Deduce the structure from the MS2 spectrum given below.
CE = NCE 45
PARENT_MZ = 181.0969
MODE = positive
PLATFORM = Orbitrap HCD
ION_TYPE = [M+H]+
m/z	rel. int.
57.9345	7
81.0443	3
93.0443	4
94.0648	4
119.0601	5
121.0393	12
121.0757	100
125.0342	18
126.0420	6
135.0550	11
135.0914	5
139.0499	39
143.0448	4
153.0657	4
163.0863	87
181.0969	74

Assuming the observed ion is [M+H]+, M is 181.0969 - 1.0073 = 180.0896 Da.
Even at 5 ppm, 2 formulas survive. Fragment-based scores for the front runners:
C9H12N2O2 -1.4 ppm, 97%
C4H13ClN6 +3.3 ppm, 0%
Under C9H12N2O2, m/z 121.0757 reads as C7H9N2+; under C4H13ClN6 it has no valid formula.
Consensus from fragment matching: C9H12N2O2 (-1.4 ppm error, RDBE 5).
How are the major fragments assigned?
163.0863 C9H11N2O+, loss of water (H2O)
139.0499 C6H7N2O2+, loss of C3H6
135.0550 C7H7N2O+, loss of C2H6O
126.0420 C5H6N2O2+, loss of C4H7
125.0342 C5H5N2O2+, loss of C4H8
121.0757 C7H9N2+, loss of C2H4O2
121.0393 C6H5N2O+, loss of C3H8O
These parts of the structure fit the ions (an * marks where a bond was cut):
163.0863 *C(=O)c1cnc2n1C(C)CCC2
126.0420 *Cc1ncc(C(=O)O)n1*
125.0342 *Cc1ncc(C(=O)O)n1*
121.0757 *c1cnc2n1C(*)CCC2
The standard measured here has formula C9H12N2O2 and structure CC1CCCc2ncc(C(=O)O)n21.
